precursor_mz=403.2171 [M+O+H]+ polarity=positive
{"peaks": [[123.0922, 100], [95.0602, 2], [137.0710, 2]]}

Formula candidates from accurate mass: C21H36ClO2P (+2.0 ppm), C21H30N4OS (+2.3 ppm), C20H32ClFN2O2 (+3.3 ppm); 60 CHNOPSFCl formulas within 10 ppm. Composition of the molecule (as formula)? C21H30N4OS. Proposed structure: CCc1nn(C)cc1CN1CCC2(CC1)CC2N(Cc1ccsc1)C(C)=O. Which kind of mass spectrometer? Bruker timsTOF Pro 2. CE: 40 eV. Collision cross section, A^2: 200.3.
